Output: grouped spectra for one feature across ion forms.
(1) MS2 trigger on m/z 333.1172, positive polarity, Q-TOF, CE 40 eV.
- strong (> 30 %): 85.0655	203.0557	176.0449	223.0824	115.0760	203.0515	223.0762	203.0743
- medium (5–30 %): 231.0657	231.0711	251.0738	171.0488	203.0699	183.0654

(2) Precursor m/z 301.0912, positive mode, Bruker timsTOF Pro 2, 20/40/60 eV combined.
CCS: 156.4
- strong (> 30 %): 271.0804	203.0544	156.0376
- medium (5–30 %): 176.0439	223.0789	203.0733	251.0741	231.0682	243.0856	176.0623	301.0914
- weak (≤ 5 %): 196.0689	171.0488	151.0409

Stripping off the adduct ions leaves 332.1099 from 333.1172 as [M+H]+, 332.1101 from 301.0912 as [M+H-CH3OH]+.
Formula	C13H15F3N4O3
Fragments	from the [M+H]+ precursor, 251.0738 C11H9F2N4O+, 203.0557 C9H7N4O2+, 176.0449 C8H6N3O2+, 115.0760 C6H11O2+, 85.0655 C5H9O+
Smiles	O(C)C1(c2nc(-c3cn(C)nc3C(F)(F)F)no2)CCOCC1
